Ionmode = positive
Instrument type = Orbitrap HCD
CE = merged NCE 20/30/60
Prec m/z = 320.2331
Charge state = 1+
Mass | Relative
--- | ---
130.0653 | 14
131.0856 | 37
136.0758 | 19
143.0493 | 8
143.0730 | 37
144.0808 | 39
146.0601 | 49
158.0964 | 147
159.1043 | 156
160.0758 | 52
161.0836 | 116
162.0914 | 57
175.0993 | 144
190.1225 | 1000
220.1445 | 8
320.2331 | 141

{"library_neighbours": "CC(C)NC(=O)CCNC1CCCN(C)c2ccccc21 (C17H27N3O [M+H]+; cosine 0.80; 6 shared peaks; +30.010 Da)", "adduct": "[M+H]+", "candidate_formulas": "C18H29N3O2 (-0.5 ppm), C11H29N9S (-2.6 ppm), C15H30FN3O3 (-4.1 ppm); 5 CHNOPSFCl formulas within 5 ppm", "formula": "C18H29N3O2", "fragments": "190.1225 C12H16NO+; 159.1043 C11H13N+; 158.0964 C11H12N+", "smiles": "COc1c(N)ccc2c1CCCC(N1CCN(CCO)CC1)C2"}
